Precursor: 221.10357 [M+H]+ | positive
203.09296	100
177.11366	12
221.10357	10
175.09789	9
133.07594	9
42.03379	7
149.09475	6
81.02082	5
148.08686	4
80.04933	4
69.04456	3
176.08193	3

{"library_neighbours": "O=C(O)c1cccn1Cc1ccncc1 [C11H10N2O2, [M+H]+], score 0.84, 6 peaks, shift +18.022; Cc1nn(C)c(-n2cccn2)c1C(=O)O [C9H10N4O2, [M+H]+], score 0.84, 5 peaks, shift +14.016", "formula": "C10H12N4O2", "neutral_losses": "H2O (water) to 203.09296; CO2 (carbon dioxide) to 177.11366; CH2O2 (formic acid (or H2O + CO)) to 175.09789", "smiles": "Cc1cnn(-c2c(C(=O)O)c(C)nn2C)c1", "instrument": "Orbitrap ID-X, MSn scans merged into one pseudo-MS2", "collision_energy": "merged NCE 20/30/40/60"}
